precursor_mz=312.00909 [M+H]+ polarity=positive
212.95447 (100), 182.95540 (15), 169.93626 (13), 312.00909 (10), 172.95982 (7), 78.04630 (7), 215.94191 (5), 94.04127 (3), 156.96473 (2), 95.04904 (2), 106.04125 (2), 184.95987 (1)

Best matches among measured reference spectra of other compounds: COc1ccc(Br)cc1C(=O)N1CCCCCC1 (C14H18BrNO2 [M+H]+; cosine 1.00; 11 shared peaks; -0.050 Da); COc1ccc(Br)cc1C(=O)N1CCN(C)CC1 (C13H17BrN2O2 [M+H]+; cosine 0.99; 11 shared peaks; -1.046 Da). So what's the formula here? C10H10BrN5O2. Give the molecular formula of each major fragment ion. 212.95447 C8H6BrO2+, 172.95982 C6H6BrO+, 169.93626 C6H3BrO+, 78.04630 C6H6+. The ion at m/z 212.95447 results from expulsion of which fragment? C2H5N5. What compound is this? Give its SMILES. N(C(=O)c1cc(Br)ccc1OC)c1nnn(C)n1. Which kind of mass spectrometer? Orbitrap ID-X. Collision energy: merged NCE 20/30/60.
